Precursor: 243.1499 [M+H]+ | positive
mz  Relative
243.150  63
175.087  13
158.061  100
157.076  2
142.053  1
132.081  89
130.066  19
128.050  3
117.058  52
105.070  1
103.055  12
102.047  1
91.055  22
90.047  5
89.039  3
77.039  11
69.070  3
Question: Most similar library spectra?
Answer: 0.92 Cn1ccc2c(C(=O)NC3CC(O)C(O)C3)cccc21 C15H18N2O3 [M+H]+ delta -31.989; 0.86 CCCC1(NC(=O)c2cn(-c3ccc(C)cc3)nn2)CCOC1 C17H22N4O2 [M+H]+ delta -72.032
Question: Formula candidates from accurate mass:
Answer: C12H19FN2O2 (-1.8 ppm), C15H18N2O (+2.9 ppm), C9H20F2N2O3 (-6.5 ppm), C8H15FN8 (+9.3 ppm); 8 CHNOPSFCl formulas within 10 ppm
Question: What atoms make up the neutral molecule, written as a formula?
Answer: C15H18N2O
Question: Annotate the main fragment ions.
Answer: 175.087 C10H11N2O+; 158.061 C10H8NO+; 132.081 C9H10N+; 130.066 C9H8N+; 117.058 C8H7N+; 77.039 C6H5+
Question: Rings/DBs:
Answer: 8
Question: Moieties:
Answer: amide; benzene ring; indole
Question: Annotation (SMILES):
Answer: Cn1cc(C(=O)NC2CCCC2)c2ccccc21
Question: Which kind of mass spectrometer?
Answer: Bruker timsTOF Pro 2
Question: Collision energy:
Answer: 20/40/60 eV combined
Question: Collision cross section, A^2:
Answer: 158.2
